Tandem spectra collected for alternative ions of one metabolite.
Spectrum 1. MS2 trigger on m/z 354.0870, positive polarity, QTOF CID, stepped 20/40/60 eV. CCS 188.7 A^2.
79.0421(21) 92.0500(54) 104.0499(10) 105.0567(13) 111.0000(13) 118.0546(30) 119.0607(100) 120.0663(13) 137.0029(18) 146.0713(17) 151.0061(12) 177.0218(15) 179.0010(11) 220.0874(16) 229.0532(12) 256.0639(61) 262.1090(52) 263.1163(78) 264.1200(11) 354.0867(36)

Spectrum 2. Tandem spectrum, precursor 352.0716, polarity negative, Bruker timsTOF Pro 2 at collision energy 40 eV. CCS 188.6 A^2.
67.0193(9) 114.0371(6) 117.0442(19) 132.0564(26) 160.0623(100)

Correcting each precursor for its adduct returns 353.0797 from 354.0870 as [M+H]+; 353.0789 from 352.0716 as [M-H]-.
Formula: C16H12ClN7O
Fragments: from the [M-H]- precursor, 160.0623 C7H6N5-, 117.0442 C7H5N2-
Smiles: Clc1ccc(-c2noc(Cn3nnnc3Cc3ccccn3)n2)cc1
